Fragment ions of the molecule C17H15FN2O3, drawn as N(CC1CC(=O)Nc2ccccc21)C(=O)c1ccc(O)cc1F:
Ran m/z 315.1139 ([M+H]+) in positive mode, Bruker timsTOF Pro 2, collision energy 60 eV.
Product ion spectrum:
# High [above 30% of base peak]
83.030 [C5H4F+] 139.020 [C7H4FO2+]
# Mid [5-30%]
111.025 [C6H4FO+] 115.055 117.058 118.066 132.082
Ion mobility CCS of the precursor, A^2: 170.6
